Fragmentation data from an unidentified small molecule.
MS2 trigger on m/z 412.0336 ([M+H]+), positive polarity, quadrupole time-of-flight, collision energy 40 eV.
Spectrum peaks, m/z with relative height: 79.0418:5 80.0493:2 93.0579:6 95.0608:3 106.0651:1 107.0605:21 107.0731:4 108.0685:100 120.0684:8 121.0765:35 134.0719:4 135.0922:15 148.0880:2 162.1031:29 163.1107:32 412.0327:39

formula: C16H18BrN3O3S
rdbe: 9
groups: methoxy, aniline nitrogen, sulfonamide, benzene ring, pyridine, piperazine, aryl bromide
smiles: COc1ccc(S(=O)(=O)N2CCN(c3ccncc3)CC2)cc1Br
